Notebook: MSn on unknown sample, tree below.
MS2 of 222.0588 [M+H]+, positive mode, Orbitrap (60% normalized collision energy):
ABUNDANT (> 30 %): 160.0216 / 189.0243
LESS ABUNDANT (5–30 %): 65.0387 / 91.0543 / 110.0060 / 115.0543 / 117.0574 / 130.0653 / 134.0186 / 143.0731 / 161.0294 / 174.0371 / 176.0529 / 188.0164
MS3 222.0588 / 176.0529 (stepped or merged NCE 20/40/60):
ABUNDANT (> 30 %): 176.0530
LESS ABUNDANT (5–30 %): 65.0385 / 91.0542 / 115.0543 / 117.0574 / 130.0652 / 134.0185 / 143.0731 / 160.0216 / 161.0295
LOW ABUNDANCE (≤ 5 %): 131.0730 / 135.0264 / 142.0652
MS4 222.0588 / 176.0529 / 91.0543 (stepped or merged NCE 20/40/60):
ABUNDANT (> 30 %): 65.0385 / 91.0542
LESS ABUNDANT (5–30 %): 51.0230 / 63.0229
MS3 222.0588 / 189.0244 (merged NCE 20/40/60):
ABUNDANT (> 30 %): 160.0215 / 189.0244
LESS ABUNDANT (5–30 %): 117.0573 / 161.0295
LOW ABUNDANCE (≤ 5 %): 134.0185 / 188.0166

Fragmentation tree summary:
C11H12NO2S+, minus CH2O2 gives C10H10NS+
C11H12NO2S+, minus CH5O gives C10H7NOS+
Best-fit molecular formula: C11H11NO2S. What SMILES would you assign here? Cc1ccc(C)n1-c1ccsc1C(=O)O. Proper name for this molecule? 3-(2,5-dimethyl-1H-pyrrol-1-yl)thiophene-2-carboxylic acid.
